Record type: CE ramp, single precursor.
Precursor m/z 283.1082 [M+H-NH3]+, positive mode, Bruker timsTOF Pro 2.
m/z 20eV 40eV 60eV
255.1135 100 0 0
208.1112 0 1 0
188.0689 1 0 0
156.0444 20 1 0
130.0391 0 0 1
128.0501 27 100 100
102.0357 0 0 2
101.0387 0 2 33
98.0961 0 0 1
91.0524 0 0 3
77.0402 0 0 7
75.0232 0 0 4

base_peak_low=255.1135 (C15H15N2O2+); base_peak_high=128.0501 (C9H6N+)
1. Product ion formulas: 255.1135 C15H15N2O2+, 156.0444 C10H6NO+, 128.0501 C9H6N+
2. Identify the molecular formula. C16H17N3O3
3. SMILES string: COC1CC(C(N)=O)N(C(=O)c2nccc3ccccc23)C1
